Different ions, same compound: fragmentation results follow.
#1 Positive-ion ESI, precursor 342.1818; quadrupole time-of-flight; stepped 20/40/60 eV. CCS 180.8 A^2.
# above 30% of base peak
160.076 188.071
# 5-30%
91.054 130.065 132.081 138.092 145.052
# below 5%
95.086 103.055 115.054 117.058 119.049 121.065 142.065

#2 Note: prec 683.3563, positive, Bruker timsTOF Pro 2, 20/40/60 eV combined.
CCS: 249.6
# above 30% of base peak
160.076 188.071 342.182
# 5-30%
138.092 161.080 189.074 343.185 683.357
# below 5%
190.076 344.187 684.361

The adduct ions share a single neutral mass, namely 341.1745 from 342.1818 as [M+H]+; 341.1745 from 683.3563 as [2M+H]+.
What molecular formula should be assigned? C19H23N3O3
What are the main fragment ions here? from the [M+H]+ precursor, 188.071 C11H10NO2+; 160.076 C10H10NO+; 145.052 C9H7NO+; 138.092 C8H12NO+; 130.065 C9H8N+
Tentative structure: O=C1CC2(NC(=O)CN3CCc4ccccc4C3=O)CCCCC2N1
